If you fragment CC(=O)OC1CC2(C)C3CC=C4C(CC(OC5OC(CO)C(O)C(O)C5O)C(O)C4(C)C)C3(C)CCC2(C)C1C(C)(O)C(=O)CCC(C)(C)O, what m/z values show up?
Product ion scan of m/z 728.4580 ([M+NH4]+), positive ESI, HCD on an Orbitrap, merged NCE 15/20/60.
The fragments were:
113.0960;1.00,651.4107;0.48,489.3580;0.31,95.0854;0.31,471.3476;0.25,453.3370;0.20,185.1174;0.16,121.1011;0.12,69.0696;0.10,107.0853;0.10,633.4002;0.10,119.0854;0.09,81.0696;0.09,159.1169;0.09,435.3265;0.09,109.1010;0.08,93.0697;0.07,145.1012;0.07,133.1011;0.07,171.1170;0.07
